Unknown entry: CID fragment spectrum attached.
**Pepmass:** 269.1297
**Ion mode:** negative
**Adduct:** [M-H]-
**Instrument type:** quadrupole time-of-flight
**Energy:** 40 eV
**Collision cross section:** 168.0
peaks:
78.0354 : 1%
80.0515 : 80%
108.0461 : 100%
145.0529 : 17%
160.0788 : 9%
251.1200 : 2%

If [M-H]- is correct, the neutral compound is 269.1297 + 1.0073 = 270.1370 Da.
Of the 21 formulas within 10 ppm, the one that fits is C16H18N2O2 (+0.6 ppm, RDBE 9).
The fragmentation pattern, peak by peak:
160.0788 C10H10NO-, loss of C6H7NO
145.0529 C9H7NO-, loss of C7H10NO
108.0461 C6H6NO-, loss of C10H11NO
80.0515 C5H6N-, loss of C11H11NO2
Final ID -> c1(CC)cccc(C)c1NC(=O)c1ccn(C)c(=O)c1 | C16H18N2O2
